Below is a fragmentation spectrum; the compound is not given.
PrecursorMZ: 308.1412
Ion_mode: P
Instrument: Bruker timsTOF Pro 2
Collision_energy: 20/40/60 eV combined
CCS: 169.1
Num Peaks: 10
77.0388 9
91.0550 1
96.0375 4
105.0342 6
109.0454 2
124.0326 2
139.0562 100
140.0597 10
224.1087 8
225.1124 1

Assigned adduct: [M+H]+. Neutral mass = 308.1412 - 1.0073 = 307.1339 Da.
31 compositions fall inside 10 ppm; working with C15H18FN3O3 (+2.3 ppm; RDBE 8).
The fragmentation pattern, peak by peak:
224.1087 C12H15FNO2+, loss of C3H4N2O
139.0562 C8H8FO+, loss of C7H11N3O2
96.0375 C6H5F+, loss of C9H14N3O3
77.0388 C6H5+, loss of C9H14FN3O3; phenyl
We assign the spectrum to (3S,5R)-1-[(3-fluoro-4-methoxyphenyl)methyl]-5-(3-methyl-1,2,4-oxadiazol-5-yl)pyrrolidin-3-ol, formula C15H18FN3O3, SMILES n1c(C)noc1C1CC(O)CN1Cc1ccc(OC)c(F)c1.
